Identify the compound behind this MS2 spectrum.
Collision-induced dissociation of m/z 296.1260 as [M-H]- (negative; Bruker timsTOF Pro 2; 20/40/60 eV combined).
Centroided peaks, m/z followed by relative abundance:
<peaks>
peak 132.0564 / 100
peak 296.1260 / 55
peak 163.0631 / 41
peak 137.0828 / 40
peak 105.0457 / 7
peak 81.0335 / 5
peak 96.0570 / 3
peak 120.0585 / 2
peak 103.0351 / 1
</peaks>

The [M-H]- assignment implies a neutral mass of 296.1260 + 1.0073 = 297.1333 Da.
25 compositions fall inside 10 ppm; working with C14H15N7O (-1.8 ppm; RDBE 11).
Consistent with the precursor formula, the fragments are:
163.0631 C7H7N4O-, loss of C7H7N3
137.0828 C6H9N4-, loss of C8H5N3O
132.0564 C7H6N3-, loss of C7H8N4O
105.0457 C6H5N2-, loss of C8H9N5O
81.0335 C5H5O-, loss of C9H9N7
Fragment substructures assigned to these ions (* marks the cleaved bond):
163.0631 *C(=O)NC1CCc2ncnn2C1
137.0828 *NC1CCc2ncnn2C1
132.0564 *Nc1cnn2ccccc12
This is 1-{pyrazolo[1,5-a]pyridin-3-yl}-3-{5H,6H,7H,8H-[1,2,4]triazolo[1,5-a]pyridin-6-yl}urea (C14H15N7O): O=C(Nc1cnn2ccccc12)NC1CCc2ncnn2C1
